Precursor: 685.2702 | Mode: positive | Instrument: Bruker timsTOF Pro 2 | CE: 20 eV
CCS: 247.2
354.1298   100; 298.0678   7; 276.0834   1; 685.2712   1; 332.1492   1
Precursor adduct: [2M+Na]+. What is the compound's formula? C16H20F3NO3. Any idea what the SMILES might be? c1cc(CC(=O)N(C)CC(=O)OC(C)(C)C)ccc1C(F)(F)F.
